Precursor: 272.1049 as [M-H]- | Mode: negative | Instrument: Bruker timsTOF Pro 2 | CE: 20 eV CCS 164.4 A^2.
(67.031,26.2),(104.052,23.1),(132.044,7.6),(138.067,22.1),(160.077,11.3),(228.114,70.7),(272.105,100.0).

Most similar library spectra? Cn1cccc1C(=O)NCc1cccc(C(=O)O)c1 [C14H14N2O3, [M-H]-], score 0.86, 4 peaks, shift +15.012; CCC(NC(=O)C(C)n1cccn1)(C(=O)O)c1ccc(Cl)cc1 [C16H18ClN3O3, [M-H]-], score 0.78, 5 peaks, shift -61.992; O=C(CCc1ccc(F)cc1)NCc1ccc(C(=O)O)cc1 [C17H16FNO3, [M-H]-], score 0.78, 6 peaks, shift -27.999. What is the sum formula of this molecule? C14H15N3O3. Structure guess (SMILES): CC(C(=O)NCc1cccc(C(=O)O)c1)n1cccn1. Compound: 3-{[2-(1H-pyrazol-1-yl)propanamido]methyl}benzoic acid.
